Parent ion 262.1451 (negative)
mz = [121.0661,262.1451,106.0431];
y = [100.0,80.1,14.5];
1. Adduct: [M-H]-
2. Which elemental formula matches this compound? C15H21NO3
3. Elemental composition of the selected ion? C15H20NO3-
4. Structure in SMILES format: Cc1ccc(CC(=O)NC2CCC(O)CC2)cc1O
5. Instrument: Bruker timsTOF Pro 2
6. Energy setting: 20/40/60 eV combined
7. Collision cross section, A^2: 165.9
